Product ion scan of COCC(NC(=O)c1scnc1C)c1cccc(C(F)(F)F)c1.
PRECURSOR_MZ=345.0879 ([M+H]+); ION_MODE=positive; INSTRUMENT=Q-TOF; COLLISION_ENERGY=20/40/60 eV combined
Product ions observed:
m/z | I
---: | ---:
345.0895 | 100
100.0220 | 63
126.0013 | 35
73.0110 | 15
143.0280 | 12
313.0625 | 9
203.0682 | 8
98.0063 | 7
151.0358 | 6
70.9954 | 5
183.0624 | 4
174.0529 | 4
